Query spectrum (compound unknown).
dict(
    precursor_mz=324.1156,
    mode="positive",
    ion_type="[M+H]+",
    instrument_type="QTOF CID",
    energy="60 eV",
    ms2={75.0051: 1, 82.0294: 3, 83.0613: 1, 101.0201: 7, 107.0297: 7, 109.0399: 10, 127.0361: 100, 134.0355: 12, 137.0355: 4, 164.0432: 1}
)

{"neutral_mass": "323.1081", "precursor_ion": "C15H16F2N3O3+", "fragments": "127.0361 C7H5F2+; 109.0399 C5H5N2O+; 107.0297 C7H4F+", "formula": "C15H15F2N3O3", "rdbe": "9", "groups": "carboxylic acid, amide, benzene ring, pyrazole, aryl fluoride", "smiles": "CC(CNC(=O)c1c(C(=O)O)cnn1C)c1cc(F)cc(F)c1"}
